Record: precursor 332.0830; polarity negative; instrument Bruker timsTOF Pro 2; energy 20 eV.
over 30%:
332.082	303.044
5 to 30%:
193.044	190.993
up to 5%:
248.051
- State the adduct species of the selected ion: [M-H]-
- Candidate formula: C14H15N5O3S
- What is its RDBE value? 10
- Functional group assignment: amide, benzene ring, thiazole
- Structure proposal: CCOc1ccc2nc(NC(=O)Cn3ncn(C)c3=O)sc2c1
